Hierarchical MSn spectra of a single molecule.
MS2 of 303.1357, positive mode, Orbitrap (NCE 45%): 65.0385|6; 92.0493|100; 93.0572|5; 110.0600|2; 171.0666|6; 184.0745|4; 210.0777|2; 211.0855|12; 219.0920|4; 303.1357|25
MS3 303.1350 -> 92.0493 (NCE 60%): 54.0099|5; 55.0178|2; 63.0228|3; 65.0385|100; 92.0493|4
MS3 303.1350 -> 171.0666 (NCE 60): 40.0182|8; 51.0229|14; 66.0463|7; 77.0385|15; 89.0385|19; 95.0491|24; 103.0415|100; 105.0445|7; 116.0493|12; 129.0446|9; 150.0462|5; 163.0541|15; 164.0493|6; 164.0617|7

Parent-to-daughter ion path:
C17H15N6+ -(C11H9N5)-> C6H6N+
{"adduct": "[M+H]+", "formula": "C17H14N6", "smiles": "c1ccc(-c2cc(NCc3cccnc3)n3ncnc3n2)cc1"}
